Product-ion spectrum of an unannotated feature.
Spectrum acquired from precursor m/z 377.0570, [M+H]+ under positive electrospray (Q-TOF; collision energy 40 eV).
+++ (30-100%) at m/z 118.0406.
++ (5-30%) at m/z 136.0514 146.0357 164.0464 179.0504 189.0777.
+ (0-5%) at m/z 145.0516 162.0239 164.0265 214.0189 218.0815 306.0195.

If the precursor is [M+H]+, then M = 377.0570 - 1.0073 = 376.0497 Da.
Taking C17H14Cl2N4O2 from the 195 candidates at 10 ppm (+0.9 ppm error, RDBE 12).
Product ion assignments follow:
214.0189 C10H10Cl2N+, loss of C7H5N3O2
189.0777 C9H9N4O+, loss of C8H6Cl2O
164.0265 C9H7ClN+, loss of C8H8ClN3O2
146.0357 C7H4N3O+, loss of C10H11Cl2NO
145.0516 C7H5N4+, loss of C10H10Cl2O2
118.0406 C6H4N3+, loss of C11H11Cl2NO2
Fragment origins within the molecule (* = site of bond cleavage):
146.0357 *C(=O)c1ccc2nc[nH]c2n1
118.0406 *c1ccc2nc[nH]c2n1
Annotation: O=C(c1ccc2nc[nH]c2n1)N1CCOC(c2ccc(Cl)c(Cl)c2)C1, C17H14Cl2N4O2
